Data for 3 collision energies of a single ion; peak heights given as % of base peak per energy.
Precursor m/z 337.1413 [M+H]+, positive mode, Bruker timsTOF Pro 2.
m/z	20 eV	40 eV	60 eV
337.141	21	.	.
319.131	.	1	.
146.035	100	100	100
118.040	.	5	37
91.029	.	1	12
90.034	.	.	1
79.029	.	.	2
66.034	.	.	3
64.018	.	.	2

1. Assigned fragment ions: 146.035 C7H4N3O+, 118.040 C6H4N3+
2. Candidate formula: C17H16N6O2
3. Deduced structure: N(C(=O)c1cnn2cccnc12)c1ccc2cnn(CCOC)c2c1
